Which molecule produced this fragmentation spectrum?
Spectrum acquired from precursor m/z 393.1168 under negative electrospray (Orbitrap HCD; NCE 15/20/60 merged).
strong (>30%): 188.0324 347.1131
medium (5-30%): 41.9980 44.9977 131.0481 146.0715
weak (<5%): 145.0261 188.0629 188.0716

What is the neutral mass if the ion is [M+HCOO]-? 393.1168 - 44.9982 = 348.1186 Da.
47 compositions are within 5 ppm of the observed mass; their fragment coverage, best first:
C20H14F2N4 -0.2 ppm, 78%
C10H12F4N10 +1.0 ppm, 78%
C14H16N6O5 +1.1 ppm, 78%
C15H20N6S2 -1.4 ppm, 78%
C17H15F3N4O -3.4 ppm, 78%
In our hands C17H15F3N4O and C20H14F2N4 covered the product ions equally; we went with C17H15F3N4O (-3.4 ppm, RDBE 11).
Observed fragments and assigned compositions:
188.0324 C8H5F3NO-, loss of C10H11N3O2
146.0715 C8H8N3-, loss of C10H8F3NO3
131.0481 C7H5N3-, loss of C11H11F3NO3
41.9980 CNO-, loss of C17H16F3N3O2; cyanate
Product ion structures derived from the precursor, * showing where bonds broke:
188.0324 *NC(=O)c1ccc(C(F)(F)F)cc1
146.0715 *Cc1nc2cccnc2n1C
131.0481 *c1nc2cccnc2n1C
Confirmed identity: N-(2-{3-METHYL-3H-IMIDAZO[4,5-B]PYRIDIN-2-YL}ETHYL)-4-(TRIFLUOROMETHYL)BENZAMIDE, C17H15F3N4O, Cn1c(CCNC(=O)c2ccc(C(F)(F)F)cc2)nc2cccnc21
